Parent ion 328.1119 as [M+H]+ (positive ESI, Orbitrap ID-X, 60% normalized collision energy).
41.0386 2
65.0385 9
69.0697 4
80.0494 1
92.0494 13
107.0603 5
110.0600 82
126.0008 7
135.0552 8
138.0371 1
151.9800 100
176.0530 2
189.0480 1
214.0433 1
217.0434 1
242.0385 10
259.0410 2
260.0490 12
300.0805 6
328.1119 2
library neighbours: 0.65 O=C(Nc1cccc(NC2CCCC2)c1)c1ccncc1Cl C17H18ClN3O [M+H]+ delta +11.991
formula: C17H17N3O2S
fragments: 260.0490 C12H10N3O2S+, 151.9800 C6H2NO2S+, 92.0494 C6H6N+
groups: pyridine; thiophene; pyrimidine
smiles: O=c1c2sccc2n(CC2CCC2)c(=O)n1Cc1ccccn1
